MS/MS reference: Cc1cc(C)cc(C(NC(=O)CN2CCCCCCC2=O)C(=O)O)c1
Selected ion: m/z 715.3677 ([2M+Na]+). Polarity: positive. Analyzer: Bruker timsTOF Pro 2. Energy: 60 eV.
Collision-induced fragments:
strong (>30%): 190.084 [C9H13NNaO2+] 207.111 [C9H16N2NaO2+] 369.178 [C19H26N2NaO4+]
medium (5-30%): 208.095 [C9H15NNaO3+] 325.189 [C18H26N2NaO2+]
weak (<5%): 140.107 [C8H14NO+] 168.104
